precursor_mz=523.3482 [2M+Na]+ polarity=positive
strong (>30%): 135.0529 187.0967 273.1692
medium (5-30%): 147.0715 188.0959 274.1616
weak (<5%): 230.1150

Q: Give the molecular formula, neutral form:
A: C13H22N4O
Q: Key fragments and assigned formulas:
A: 273.1692 C13H22N4NaO+; 187.0967 C10H11N4+; 135.0529 C5H8N2NaO+
Q: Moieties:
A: lactam, tertiary amine, piperazine, pyrazole
Q: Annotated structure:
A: CCCC1(C)C(=O)NCCN1Cc1ccn(C)n1
Q: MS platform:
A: Bruker timsTOF Pro 2
Q: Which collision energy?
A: 60 eV
Q: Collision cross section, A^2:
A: 233.9
